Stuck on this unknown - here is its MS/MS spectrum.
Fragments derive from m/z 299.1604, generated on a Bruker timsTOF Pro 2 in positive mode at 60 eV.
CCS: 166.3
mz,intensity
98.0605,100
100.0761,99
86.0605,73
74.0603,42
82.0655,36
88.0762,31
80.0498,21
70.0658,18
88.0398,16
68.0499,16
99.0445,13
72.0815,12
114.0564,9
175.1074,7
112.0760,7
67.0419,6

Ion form [M+H]+; neutral M computed as 299.1604 - 1.0073 = 298.1531.
27 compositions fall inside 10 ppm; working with C14H22N2O5 (+0.8 ppm; RDBE 5).
Observed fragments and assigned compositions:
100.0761 C5H10NO+, loss of C9H13NO4; methylene-morpholinium
98.0605 C5H8NO+, loss of C9H15NO4
88.0762 C4H10NO+, loss of C10H13NO4
88.0398 C3H6NO2+, loss of C11H17NO3
86.0605 C4H8NO+, loss of C10H15NO4
82.0655 C5H8N+, loss of C9H15NO5
80.0498 C5H6N+, loss of C9H17NO5
74.0603 C3H8NO+, loss of C11H15NO4
70.0658 C4H8N+, loss of C10H15NO5
Substructures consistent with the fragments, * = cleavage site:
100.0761 *CC1CN(*)CCO1
88.0398 *CN(*)CC(=O)O
Our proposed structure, C(=O)(C1CCC1)N1CCOC(CN(CC(=O)O)C(C)=O)C1, matches the formula C14H22N2O5.
